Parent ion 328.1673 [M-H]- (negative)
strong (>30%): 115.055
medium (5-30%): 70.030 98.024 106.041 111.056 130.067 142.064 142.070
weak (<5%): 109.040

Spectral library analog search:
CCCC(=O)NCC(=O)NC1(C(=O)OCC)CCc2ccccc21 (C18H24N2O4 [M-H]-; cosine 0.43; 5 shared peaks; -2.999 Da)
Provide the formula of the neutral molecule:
C18H23N3O3
Write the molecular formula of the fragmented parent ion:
C18H22N3O3-
Which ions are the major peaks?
142.064 C10H8N-; 115.055 C9H7-; 111.056 C5H7N2O-; 98.024 C4H4NO2-; 70.030 C3H4NO-
Proposed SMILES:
Cc1noc(C)c1NC(=O)N(CCCO)C1CCc2ccccc21
Which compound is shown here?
1-(2,3-dihydro-1H-inden-1-yl)-3-(3,5-dimethyl-1,2-oxazol-4-yl)-1-(3-hydroxypropyl)urea
MS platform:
Bruker timsTOF Pro 2
CE:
60 eV
CCS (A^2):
180.8
